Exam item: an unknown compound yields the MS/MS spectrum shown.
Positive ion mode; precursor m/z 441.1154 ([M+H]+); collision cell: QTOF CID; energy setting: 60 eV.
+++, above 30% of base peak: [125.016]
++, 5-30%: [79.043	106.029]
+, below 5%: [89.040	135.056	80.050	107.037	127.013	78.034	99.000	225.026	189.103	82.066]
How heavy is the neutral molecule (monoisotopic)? 440.1074
The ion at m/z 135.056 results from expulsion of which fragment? C15H15ClN2OS
Best-fit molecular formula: C22H21ClN4O2S
Give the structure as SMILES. O=C(N=c1sccn1Cc1ccccc1Cl)C1CCN(C(=O)c2ccncc2)CC1
